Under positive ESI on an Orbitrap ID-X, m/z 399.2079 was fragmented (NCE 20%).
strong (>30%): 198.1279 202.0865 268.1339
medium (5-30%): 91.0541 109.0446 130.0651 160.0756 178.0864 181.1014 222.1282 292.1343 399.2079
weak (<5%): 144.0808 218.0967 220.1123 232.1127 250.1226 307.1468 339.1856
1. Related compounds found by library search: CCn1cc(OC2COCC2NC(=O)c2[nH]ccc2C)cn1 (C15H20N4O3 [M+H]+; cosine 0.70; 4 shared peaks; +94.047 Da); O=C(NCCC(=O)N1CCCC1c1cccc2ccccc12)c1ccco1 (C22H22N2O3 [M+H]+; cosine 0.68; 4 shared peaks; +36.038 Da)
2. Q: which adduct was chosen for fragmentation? [M+H]+
3. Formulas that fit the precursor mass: C17H35ClN2O4S (0.0 ppm), C18H28ClFN6O (+2.3 ppm), C26H26N2O2 (+3.0 ppm), C13H28F2N8O2S (-4.5 ppm); 40 CHNOPSFCl formulas within 5 ppm
4. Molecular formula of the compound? C26H26N2O2
5. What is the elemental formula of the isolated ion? C26H27N2O2+
6. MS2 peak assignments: 292.1343 C19H18NO2+, 268.1339 C17H18NO2+, 222.1282 C16H16N+, 202.0865 C12H12NO2+, 198.1279 C14H16N+, 178.0864 C10H12NO2+, 160.0756 C10H10NO+, 91.0541 C7H7+
7. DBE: 15
8. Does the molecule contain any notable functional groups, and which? ester, methoxy, tertiary amine, benzene ring, indole
9. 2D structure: COC(=O)C(Cc1c[nH]c2ccccc12)N(Cc1ccccc1)Cc1ccccc1
10. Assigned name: TRPM8 antagonist 2
